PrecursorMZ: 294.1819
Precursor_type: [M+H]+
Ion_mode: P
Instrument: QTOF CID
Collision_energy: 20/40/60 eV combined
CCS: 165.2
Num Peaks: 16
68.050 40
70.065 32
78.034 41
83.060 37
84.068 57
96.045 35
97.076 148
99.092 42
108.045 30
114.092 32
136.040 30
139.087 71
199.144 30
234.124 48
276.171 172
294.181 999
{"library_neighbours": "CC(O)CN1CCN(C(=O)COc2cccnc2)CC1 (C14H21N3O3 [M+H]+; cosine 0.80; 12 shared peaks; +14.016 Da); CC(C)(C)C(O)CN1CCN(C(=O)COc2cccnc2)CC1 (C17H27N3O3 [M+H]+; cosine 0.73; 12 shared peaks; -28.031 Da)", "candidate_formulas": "C15H23N3O3 (+2.3 ppm), C9H24N7O2P (+5.8 ppm), C8H20FN9O2 (+7.6 ppm); 13 CHNOPSFCl formulas within 10 ppm", "formula": "C15H23N3O3", "smiles": "C1CN(CC(O)CC)CCN1C(=O)COc1cccnc1"}
